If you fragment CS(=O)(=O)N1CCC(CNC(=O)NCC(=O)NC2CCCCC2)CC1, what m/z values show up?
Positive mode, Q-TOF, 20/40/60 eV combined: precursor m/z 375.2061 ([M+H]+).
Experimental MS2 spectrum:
msms = [
    (75.056,5,"C2H7N2O+"),
    (83.086,6,"C6H11+"),
    (100.112,15,"C6H14N+"),
    (157.134,100,"C8H17N2O+"),
    (176.074,5,"C7H14NO2S+"),
    (276.102,8,"C10H18N3O4S+"),
    (375.206,4,"C16H31N4O4S+")
]
CCS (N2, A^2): 191.3
